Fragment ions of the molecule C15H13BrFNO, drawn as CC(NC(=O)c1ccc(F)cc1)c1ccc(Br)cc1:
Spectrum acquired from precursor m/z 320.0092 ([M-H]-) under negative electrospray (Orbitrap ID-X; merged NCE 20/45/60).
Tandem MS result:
78.918: 83, 95.030: 11, 223.971: 6, 320.009: 100
